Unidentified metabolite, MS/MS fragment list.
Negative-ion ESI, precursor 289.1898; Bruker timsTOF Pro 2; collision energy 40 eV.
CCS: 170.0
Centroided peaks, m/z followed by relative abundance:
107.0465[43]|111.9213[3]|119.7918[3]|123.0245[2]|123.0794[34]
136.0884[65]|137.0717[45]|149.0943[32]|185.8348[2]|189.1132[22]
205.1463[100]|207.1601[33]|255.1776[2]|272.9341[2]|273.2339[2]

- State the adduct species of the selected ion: [M-H]-
- Empirical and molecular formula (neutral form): C13H22N8
- Output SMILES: CC(C)c1nc(C2CCCCN2Cc2nnnn2C)n[nH]1
- Name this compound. 1-[(1-methyl-1H-1,2,3,4-tetrazol-5-yl)methyl]-2-[5-(propan-2-yl)-1H-1,2,4-triazol-3-yl]piperidine
